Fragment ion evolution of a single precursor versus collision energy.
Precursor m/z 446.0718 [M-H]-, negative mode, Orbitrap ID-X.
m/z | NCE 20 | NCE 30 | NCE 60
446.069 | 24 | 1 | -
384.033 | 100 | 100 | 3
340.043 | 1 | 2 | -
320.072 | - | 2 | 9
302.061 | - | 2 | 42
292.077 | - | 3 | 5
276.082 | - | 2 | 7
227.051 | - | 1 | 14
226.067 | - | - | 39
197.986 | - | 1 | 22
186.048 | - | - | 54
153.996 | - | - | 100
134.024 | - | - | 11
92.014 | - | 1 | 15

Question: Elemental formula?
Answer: C21H18FNO7S
Question: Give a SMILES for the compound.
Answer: c1c(F)ccc(O)c1-c1cccc(S(=O)(=O)Nc2ccc(C(=O)OCCO)c(O)c2)c1
